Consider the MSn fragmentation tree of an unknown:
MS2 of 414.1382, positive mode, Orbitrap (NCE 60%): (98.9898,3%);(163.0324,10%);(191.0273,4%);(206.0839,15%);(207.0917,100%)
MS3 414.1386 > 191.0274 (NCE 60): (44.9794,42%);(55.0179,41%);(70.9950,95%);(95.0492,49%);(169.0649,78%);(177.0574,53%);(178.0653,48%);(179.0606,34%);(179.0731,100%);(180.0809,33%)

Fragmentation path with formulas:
C23H20N5OS+ -(C14H13N3)-> C9H7N2OS+
1. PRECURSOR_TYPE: [M+H]+
2. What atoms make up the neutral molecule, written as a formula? C23H19N5OS
3. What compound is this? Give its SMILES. O=C(Cc1csc(-n2cccc2)n1)NC(c1ccccc1)c1nc2ccccc2[nH]1
